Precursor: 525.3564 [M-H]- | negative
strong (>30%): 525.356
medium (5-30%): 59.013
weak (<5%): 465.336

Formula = C33H50O5
Precursor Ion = C33H49O5-
Fragments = 59.013 C2H3O2-
Diagnostic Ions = 59.013 = acetate or sugar cross-ring ion
Rdbe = 9
Smiles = C=C(CCC(C(=O)O)C1C(O)CC2(C)C3=CCC4C(C)(CCC(OC(C)=O)C4(C)C)C3=CCC12C)C(C)C
Name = dehydropachymic acid
Reported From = Wolfiporia extensa
Instrument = Orbitrap ID-X
Collision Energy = merged NCE 20/60
